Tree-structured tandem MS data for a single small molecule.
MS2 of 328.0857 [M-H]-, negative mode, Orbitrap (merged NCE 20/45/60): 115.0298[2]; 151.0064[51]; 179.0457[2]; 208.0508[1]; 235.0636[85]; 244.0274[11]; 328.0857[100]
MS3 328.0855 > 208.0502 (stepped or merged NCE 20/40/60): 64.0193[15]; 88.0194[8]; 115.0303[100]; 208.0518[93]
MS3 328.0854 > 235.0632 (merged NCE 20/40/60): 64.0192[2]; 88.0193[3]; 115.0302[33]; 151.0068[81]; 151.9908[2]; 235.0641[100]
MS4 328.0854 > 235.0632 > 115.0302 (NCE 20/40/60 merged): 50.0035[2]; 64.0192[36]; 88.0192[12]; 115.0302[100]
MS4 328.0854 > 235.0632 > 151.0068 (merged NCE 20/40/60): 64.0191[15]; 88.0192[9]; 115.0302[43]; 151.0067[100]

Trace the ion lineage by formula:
C17H15ClN3O2- -(C5H9ClO)-> C12H6N3O-
FORMULA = C17H16ClN3O2
SMILES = CCCCC(=O)Nc1ccc(-c2nc3ncccc3o2)c(Cl)c1
NAME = N-(3-chloro-4-[1,3]oxazolo[4,5-b]pyridin-2-ylphenyl)pentanamide
